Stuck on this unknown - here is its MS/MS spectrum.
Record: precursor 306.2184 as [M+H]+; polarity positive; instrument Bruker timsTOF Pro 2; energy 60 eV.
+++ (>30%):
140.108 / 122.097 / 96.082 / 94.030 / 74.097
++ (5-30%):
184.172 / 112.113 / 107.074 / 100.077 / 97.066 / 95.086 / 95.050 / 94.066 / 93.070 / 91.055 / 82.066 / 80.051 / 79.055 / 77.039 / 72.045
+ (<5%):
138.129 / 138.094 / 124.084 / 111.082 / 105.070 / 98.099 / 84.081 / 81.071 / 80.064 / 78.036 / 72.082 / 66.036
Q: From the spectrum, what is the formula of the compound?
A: C17H27N3O2
Q: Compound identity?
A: N,N-diethyl-3-[1-(1H-pyrrole-2-carbonyl)piperidin-4-yl]propanamide
Q: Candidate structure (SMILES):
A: c1ccc(C(=O)N2CCC(CCC(=O)N(CC)CC)CC2)[nH]1
